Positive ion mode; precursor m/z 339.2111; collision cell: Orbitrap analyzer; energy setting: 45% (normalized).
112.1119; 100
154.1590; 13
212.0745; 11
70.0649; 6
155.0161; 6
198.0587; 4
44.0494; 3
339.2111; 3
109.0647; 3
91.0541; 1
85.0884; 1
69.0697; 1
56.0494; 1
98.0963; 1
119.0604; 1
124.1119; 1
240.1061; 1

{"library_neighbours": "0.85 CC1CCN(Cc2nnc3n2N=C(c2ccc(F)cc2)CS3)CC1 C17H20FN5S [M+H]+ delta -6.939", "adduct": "[M+H]+", "formula": "C18H30N2O2S", "groups": "tertiary amine; sulfonamide; benzene ring; piperidine", "smiles": "Cc1cccc(S(=O)(=O)N(C)C(C)CCN2CCC(C)CC2)c1"}
